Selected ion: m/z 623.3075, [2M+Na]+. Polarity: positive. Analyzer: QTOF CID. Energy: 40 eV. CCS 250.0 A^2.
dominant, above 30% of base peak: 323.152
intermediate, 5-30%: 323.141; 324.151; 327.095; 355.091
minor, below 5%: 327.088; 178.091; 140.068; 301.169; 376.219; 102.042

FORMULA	C16H20N4O2
